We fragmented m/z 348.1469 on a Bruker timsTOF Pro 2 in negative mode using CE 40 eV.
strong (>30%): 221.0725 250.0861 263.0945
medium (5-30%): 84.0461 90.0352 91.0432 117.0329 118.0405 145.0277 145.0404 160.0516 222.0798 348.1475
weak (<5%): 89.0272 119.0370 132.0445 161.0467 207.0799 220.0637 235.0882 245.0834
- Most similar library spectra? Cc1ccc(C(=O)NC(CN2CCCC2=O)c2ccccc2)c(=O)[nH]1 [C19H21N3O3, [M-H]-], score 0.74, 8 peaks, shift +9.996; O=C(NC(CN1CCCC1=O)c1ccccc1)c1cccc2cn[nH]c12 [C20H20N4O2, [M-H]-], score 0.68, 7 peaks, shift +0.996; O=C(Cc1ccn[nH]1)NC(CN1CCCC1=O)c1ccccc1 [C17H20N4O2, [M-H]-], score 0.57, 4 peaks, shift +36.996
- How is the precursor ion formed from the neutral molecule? [M-H]-
- Neutral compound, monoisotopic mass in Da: 349.1539
- Molecular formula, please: C19H19N5O2
- Major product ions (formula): 263.0945 C15H11N4O-; 245.0834 C15H9N4-; 160.0516 C8H6N3O-; 118.0405 C6H4N3-; 117.0329 C8H5O-; 91.0432 C6H5N-; 90.0352 C6H4N-; 84.0461 C4H6NO-
- Functional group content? amide, lactam, benzene ring
- Give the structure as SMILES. O=C(NC(CN1CCCC1=O)c1ccccc1)c1cccc2nn[nH]c12
- Name: N-[2-(2-oxopyrrolidin-1-yl)-1-phenylethyl]-1H-1,2,3-benzotriazole-7-carboxamide
